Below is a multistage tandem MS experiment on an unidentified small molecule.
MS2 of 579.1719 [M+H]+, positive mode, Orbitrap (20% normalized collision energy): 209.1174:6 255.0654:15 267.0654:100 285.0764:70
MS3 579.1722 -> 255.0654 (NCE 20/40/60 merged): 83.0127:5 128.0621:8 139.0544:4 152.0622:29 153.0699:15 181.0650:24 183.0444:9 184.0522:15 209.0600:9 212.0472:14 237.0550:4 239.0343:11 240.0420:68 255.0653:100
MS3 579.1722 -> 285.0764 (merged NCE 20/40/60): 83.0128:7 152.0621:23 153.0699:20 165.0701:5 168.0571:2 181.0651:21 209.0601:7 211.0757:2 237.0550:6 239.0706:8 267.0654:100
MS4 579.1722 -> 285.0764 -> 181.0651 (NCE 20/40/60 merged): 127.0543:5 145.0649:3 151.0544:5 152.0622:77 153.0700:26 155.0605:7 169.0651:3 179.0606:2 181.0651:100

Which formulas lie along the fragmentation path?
C27H31O14+ -(C12H20O10)-> C15H11O4+
C27H31O14+ -(C11H18O9)-> C16H13O5+
What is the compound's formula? C27H30O14
Name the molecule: damnacanthol-3-O-beta-primeveroside
Give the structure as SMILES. c1ccc2c(c1)C(=O)c1c(cc(OC3OC(COC4OCC(O)C(O)C4O)C(O)C(O)C3O)c(CO)c1OC)C2=O
